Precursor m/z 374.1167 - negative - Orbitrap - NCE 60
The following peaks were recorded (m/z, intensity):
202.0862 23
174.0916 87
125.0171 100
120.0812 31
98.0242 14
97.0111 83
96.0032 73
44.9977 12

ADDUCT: [M+HCOO]-
FRAGMENTS: 174.0916 C11H12NO-; 125.0171 C5H5N2S-; 120.0812 C8H10N-
FORMULA: C17H19N3O2S
SMILES: Cc1ccc(NC(=O)CCC(=O)NN=Cc2cccs2)cc1C
